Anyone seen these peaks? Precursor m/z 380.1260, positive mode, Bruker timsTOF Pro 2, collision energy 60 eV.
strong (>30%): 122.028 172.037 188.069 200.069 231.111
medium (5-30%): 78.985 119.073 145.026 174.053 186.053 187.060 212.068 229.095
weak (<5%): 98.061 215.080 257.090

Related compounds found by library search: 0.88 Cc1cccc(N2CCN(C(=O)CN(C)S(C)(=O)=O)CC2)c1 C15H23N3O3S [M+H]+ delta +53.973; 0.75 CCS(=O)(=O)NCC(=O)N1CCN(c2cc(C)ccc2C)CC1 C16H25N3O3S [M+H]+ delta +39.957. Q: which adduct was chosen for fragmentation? [M+H]+. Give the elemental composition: C15H20F3N3O3S. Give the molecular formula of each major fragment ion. 188.069 C9H9F3N+, 172.037 C8H5F3N+, 122.028 C3H8NO2S+. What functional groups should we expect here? amide, aniline nitrogen, sulfonamide, benzene ring, piperazine, trifluoromethyl. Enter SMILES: CN(CC(=O)N1CCN(c2cccc(C(F)(F)F)c2)CC1)S(C)(=O)=O. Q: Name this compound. N-methyl-N-(2-oxo-2-{4-[3-(trifluoromethyl)phenyl]piperazin-1-yl}ethyl)methanesulfonamide.
